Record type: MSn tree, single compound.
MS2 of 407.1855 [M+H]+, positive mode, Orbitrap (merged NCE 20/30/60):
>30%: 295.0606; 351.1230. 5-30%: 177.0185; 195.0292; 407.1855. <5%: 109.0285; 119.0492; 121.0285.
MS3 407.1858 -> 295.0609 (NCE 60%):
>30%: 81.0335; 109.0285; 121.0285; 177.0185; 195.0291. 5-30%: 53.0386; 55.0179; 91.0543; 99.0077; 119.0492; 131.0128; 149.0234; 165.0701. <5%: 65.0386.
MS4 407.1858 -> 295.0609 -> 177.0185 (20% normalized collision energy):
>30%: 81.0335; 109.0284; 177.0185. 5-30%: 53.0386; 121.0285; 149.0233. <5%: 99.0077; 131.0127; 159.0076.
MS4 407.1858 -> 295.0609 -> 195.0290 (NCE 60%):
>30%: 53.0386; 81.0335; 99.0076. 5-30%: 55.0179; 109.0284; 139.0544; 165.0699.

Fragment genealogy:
C25H27O5+ -(C8H16)-> C17H11O5+
- Which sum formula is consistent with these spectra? C25H26O5
- Report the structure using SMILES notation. CC(C)=CCc1c(O)c(CC=C(C)C)c2occ(-c3ccc(O)cc3)c(=O)c2c1O
- What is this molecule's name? 6,8-diprenylgenistein
- Which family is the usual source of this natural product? Fabaceae
